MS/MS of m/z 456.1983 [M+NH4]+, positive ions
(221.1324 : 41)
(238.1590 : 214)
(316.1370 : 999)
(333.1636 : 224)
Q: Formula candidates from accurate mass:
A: C17H26F3N4O4P (+0.2 ppm), C21H30N2O4S2 (-0.5 ppm), C15H26F4N2O8 (+4.4 ppm); 113 CHNOPSFCl formulas within 5 ppm
Q: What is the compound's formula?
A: C21H30N2O4S2
Q: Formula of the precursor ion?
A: C21H34N3O4S2+
Q: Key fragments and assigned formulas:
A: 333.1636 C18H25N2O2S+, 316.1370 C18H22NO2S+, 238.1590 C17H20N+, 221.1324 C17H17+
Q: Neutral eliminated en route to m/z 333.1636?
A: C3H9NO2S
Q: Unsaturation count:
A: 8
Q: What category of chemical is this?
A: Benzenoids > Benzene and substituted derivatives > Biphenyls and derivatives
Q: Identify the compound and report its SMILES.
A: c1cc(-c2ccc(CCNS(C)(=O)=O)cc2)ccc1C(C)CNS(=O)(=O)C(C)C
Q: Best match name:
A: Mibampator
Q: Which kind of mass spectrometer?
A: Orbitrap ID-X
Q: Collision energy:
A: NCE 20
